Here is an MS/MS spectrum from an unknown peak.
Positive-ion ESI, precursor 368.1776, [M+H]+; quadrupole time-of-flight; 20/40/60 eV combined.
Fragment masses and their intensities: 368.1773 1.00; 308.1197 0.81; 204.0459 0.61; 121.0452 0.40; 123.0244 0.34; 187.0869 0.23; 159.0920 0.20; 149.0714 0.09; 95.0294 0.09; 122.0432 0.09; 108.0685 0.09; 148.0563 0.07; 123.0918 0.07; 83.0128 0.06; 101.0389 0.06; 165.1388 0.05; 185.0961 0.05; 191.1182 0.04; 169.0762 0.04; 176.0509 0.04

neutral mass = 367.1696
fragments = 308.1197 C18H15FN3O+; 204.0459 C11H7FNO2+; 187.0869 C11H11N2O+
formula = C21H22FN3O2
groups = amide, aniline nitrogen, benzene ring, aryl fluoride
smiles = CC(C)N(C)c1ccccc1NC(=O)Cc1coc(-c2ccc(F)cc2)n1
